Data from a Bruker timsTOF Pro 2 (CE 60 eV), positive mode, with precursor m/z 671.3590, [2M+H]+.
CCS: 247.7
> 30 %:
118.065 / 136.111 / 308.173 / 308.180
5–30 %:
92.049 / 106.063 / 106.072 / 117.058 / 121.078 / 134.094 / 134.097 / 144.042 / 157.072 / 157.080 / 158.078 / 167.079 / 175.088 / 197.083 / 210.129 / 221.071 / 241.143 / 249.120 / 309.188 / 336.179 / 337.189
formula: C19H21N5O
fragments: 197.083 C11H9N4+; 118.065 C8H8N+; 117.058 C8H7N+
groups: amide; benzene ring; pyridine
smiles: c1ncccc1C(C(C)C)N(C)C(=O)c1cccc(-n2ccnn2)c1
name: N-methyl-N-[2-methyl-1-(pyridin-3-yl)propyl]-3-(1H-1,2,3-triazol-1-yl)benzamide
